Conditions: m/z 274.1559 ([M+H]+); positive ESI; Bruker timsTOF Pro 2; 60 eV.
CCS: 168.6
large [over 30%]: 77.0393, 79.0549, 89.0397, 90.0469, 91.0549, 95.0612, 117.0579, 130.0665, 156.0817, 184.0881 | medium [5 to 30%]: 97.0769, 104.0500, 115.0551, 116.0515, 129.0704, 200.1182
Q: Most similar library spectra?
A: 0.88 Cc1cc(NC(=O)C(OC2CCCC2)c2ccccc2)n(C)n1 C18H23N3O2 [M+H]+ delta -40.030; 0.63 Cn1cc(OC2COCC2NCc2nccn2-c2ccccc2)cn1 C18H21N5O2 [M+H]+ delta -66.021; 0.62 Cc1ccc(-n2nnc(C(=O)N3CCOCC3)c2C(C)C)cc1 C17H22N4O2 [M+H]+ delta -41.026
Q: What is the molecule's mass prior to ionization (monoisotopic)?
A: 273.1477
Q: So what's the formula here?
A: C15H19N3O2
Q: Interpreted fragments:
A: 95.0612 C5H7N2+; 91.0549 C7H7+; 77.0393 C6H5+
Q: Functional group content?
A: amide; benzene ring; pyrazole
Q: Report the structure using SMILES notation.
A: CCOC(C(=O)Nc1cc(C)nn1C)c1ccccc1
Q: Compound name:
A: N-(1,3-dimethyl-1H-pyrazol-5-yl)-2-ethoxy-2-phenylacetamide
